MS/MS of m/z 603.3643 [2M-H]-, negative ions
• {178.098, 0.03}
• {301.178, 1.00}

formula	C15H22N6O
precursor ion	C30H43N12O2-
fragments	301.178 C15H21N6O-
name	5-[3-(propan-2-yl)-5H,6H,7H,8H-[1,2,4]triazolo[4,3-a]pyrazine-7-carbonyl]-3-propyl-1H-pyrazole
smiles	CCCc1cc(C(=O)N2CCn3c(nnc3C(C)C)C2)[nH]n1
instrument	Bruker timsTOF Pro 2
collision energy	20 eV
ccs	249.7
